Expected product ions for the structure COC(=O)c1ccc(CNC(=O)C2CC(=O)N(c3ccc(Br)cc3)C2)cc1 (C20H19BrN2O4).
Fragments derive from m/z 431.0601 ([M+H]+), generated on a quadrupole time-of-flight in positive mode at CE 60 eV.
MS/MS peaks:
mz,intensity,formula
77.039,6,C6H5+
78.046,3,C6H6+
91.054,4,C7H7+
104.049,19,C7H6N+
105.057,38,C7H7N+
118.043,5,C8H6O+
121.065,49,C8H9O+
130.065,4,C9H8N+
149.060,19,C9H9O2+
183.976,100,C7H7BrN+
193.088,4,
